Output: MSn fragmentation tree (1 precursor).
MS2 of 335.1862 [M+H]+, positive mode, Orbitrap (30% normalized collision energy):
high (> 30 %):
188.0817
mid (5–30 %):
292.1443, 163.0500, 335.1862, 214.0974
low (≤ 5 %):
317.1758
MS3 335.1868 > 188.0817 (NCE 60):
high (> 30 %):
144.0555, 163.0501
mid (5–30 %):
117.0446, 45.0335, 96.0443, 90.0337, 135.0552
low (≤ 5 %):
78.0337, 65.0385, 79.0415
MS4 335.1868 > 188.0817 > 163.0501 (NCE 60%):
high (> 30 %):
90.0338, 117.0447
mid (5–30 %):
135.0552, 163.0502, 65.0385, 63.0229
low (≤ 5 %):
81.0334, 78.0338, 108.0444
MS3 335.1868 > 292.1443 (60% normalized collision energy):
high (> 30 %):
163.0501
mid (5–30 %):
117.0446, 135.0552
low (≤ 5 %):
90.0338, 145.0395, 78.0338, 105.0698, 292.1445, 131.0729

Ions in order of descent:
C20H23N4O+ -(C10H13N)-> C10H10N3O+
C20H23N4O+ -(C2H5N)-> C18H18N3O+
Formula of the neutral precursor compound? C20H22N4O. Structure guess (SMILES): Cc1ccc(C)c(N2CCN(C(=O)c3cn4ccccc4n3)CC2)c1. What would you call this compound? 1-(2,5-DIMETHYLPHENYL)-4-{IMIDAZO[1,2-A]PYRIDINE-2-CARBONYL}PIPERAZINE.
